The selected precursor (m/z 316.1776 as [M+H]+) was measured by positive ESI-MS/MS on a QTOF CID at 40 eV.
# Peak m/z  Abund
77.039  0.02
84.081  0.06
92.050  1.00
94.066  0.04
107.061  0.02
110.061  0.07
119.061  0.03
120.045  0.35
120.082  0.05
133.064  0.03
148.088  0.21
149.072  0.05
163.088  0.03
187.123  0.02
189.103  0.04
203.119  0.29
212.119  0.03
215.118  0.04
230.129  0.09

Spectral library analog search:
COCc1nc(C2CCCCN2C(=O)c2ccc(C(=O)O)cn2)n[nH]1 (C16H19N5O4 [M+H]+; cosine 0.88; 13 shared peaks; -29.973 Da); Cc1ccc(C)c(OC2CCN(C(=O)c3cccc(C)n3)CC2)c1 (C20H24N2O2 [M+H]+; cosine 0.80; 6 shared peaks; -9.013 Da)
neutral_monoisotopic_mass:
315.1695
Which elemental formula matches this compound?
C16H21N5O2
Informative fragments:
84.081 = tetrahydropyridinium (piperidine type)
Detected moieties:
amide; methoxy; pyridine; piperidine
Candidate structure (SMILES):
COCc1n[nH]c(C2CCCCN2C(=O)c2cccc(C)n2)n1
Proposed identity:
2-{2-[3-(methoxymethyl)-1H-1,2,4-triazol-5-yl]piperidine-1-carbonyl}-6-methylpyridine
